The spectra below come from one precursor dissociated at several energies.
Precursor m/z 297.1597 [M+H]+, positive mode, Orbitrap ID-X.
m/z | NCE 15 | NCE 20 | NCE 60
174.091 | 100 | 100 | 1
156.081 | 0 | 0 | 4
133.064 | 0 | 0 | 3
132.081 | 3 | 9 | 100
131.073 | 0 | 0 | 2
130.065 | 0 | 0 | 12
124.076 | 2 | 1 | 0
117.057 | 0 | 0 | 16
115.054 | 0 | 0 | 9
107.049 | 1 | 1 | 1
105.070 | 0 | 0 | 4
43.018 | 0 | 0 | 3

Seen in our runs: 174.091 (C11H12NO+) tops the low-energy scan, 132.081 (C9H10N+) tops the high-energy scan.
FRAGMENTS	174.091 C11H12NO+; 132.081 C9H10N+; 130.065 C9H8N+; 117.057 C8H7N+
FORMULA	C18H20N2O2
SMILES	CC(=O)N1CCC(NCc2cccc(O)c2)c2ccccc21
